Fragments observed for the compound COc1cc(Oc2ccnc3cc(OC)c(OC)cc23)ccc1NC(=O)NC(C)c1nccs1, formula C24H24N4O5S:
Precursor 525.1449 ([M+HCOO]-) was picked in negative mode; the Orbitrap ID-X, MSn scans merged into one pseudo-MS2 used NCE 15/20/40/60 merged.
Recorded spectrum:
tall at m/z 83.991,122.024,204.066,325.118,479.138.
medium at m/z 50.003,146.025,153.013,174.019,189.043,295.072,310.095.
